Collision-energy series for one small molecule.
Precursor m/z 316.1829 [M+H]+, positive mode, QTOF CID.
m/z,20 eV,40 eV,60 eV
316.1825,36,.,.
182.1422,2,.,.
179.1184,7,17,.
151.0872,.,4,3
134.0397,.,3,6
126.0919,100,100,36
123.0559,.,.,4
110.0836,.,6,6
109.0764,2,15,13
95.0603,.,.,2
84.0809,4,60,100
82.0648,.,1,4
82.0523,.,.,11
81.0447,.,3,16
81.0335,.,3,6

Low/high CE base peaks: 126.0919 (C7H12NO+) / 84.0809 (C5H10N+).
Interpreted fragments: 179.1184 C10H15N2O+, 126.0919 C7H12NO+, 109.0764 C6H9N2+, 84.0809 C5H10N+
Neutral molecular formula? C18H22FN3O
Deduced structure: CC(=O)N(CC1CCCN1Cc1ccc(C#N)cc1F)C1CC1
